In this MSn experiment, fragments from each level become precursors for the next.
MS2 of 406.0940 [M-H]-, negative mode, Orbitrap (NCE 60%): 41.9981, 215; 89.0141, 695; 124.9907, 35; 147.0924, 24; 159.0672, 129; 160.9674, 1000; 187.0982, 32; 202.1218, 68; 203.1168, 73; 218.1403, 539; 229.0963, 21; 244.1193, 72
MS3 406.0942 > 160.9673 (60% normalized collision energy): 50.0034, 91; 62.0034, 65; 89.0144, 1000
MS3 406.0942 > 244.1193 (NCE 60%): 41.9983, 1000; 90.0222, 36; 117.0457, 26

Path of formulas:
C17H18Cl2N7O- -(C12H15N5O)-> C5H3Cl2N2-
C17H18Cl2N7O- -(C5H4Cl2N2)-> C12H14N5O-
- Formula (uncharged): C17H19Cl2N7O
- Classification: Organoheterocyclic compounds / Pyrazolopyridines
- Assigned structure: Cc1nn(C)c2nc(NNC(=O)Nc3cc(Cl)nc(Cl)c3)cc(C(C)C)c12
